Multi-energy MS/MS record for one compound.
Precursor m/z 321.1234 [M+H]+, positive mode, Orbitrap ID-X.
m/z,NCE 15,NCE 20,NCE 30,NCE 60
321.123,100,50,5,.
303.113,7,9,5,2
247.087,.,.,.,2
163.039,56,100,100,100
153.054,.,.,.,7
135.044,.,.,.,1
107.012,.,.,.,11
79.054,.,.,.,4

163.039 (C9H7O3+) becomes the base peak at high energy, while 321.123 (C19H17N2O3+) holds that role at low energy.
FORMULA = C19H16N2O3
SMILES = c12cccc(NC(=O)c3ccc4c(c3)OCCO4)c1nc(C)cc2
